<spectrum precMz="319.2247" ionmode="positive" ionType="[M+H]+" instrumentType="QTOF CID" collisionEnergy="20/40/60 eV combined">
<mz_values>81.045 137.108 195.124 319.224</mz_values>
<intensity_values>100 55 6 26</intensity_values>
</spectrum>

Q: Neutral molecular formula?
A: C16H26N6O
Q: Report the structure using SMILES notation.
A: CCn1cnnc1C1CN(Cc2cnn(C(C)(C)C)c2)CCO1
Q: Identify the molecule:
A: 4-[(1-tert-butyl-1H-pyrazol-4-yl)methyl]-2-(4-ethyl-4H-1,2,4-triazol-3-yl)morpholine
